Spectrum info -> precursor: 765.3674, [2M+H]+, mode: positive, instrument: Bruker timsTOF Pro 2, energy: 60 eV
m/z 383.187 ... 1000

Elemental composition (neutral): C24H22N4O
Determine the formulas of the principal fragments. 383.187 C24H23N4O+
Sum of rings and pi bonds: 16
